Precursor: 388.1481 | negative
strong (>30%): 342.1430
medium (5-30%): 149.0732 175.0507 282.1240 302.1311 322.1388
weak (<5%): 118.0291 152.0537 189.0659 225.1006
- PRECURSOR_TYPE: [M+HCOO]-
- From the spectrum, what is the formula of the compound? C16H20F3N3O2
- What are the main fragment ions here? 342.1430 C16H19F3N3O2-, 302.1311 C16H17FN3O2-, 175.0507 C9H7N2O2-
- What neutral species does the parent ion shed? CH2O2 (formic acid from the adduct) to 342.1430
- Which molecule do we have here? N-methyl-3-{2-[3-(trifluoromethyl)piperidin-1-yl]acetamido}benzamide
- Annotation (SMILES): C1CCN(CC(=O)Nc2cccc(C(=O)NC)c2)CC1C(F)(F)F
- Which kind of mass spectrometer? Bruker timsTOF Pro 2
- CE: stepped 20/40/60 eV
- Collision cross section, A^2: 188.5
